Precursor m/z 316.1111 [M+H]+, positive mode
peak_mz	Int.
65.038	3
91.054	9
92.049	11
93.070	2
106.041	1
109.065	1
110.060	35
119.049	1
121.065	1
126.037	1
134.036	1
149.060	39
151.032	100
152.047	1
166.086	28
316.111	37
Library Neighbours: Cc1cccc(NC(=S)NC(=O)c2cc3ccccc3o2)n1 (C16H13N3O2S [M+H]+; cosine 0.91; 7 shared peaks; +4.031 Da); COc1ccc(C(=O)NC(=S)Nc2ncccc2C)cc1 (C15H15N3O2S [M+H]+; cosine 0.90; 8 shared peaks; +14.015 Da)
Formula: C16H17N3O2S
Groups: amide; methoxy; benzene ring; pyridine
Smiles: COc1c(C)cccc1C(=O)NC(=S)Nc1cccc(C)n1
Instrument: Orbitrap ID-X
Collision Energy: stepped or merged NCE 15/20/30/60
